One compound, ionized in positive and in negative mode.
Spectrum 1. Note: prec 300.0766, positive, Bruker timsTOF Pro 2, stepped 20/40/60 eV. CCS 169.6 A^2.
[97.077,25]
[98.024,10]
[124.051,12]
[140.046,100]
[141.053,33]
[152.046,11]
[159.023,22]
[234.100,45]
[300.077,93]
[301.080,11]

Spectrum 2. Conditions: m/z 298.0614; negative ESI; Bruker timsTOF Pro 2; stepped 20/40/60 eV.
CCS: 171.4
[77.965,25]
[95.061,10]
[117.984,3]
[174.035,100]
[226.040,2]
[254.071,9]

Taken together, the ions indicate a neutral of 299.0693 from 300.0766 as [M+H]+, 299.0687 from 298.0614 as [M-H]-.
Formula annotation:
C10H13N5O4S
Which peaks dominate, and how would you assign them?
from the [M-H]- precursor, 254.071 C9H12N5O2S-, 174.035 C5H8N3O2S-, 95.061 C5H7N2-, 77.965 NO2S-
Give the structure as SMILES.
N(c1cc(C(=O)O)n(C)n1)S(=O)(=O)c1cnn(CC)c1
